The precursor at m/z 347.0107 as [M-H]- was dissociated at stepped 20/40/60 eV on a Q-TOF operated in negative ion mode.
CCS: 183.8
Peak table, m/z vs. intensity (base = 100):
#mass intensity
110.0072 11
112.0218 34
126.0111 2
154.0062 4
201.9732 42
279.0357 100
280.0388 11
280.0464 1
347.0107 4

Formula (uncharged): C13H14ClFN2O2S2. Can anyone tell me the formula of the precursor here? C13H13ClFN2O2S2-. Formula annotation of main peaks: 201.9732 C7H5ClNO2S-, 112.0218 C5H6NS-, 110.0072 C5H4NS-. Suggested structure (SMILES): Cc1cnc(CCNS(=O)(=O)Cc2cc(Cl)ccc2F)s1.
